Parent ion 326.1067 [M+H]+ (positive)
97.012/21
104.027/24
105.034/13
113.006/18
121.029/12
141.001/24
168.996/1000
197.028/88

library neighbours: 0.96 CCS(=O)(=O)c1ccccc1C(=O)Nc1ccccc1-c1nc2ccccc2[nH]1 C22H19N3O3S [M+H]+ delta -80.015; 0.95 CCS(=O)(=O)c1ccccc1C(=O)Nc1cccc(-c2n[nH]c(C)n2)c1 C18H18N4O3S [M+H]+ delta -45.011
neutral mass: 325.0984
formula: C15H19NO5S
smiles: CCS(=O)(=O)c1ccccc1C(=O)N1CCC(C)(C(=O)O)C1
name: 1-[2-(ethanesulfonyl)benzoyl]-3-methylpyrrolidine-3-carboxylic acid
instrument: Bruker timsTOF Pro 2
collision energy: 40 eV
ccs: 168.2
